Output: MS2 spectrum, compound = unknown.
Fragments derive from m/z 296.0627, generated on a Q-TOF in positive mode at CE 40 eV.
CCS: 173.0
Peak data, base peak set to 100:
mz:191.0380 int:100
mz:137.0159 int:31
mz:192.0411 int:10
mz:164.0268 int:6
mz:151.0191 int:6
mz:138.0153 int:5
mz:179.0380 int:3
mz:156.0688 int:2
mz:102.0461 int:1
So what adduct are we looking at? [M+H]+. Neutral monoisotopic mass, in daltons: 295.0546. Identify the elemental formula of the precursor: C13H15ClN3OS+. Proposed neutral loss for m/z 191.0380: C3H7NOS. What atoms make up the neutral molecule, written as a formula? C13H14ClN3OS. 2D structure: CSCC(=O)NCc1nc(-c2ccc(Cl)cc2)c[nH]1.
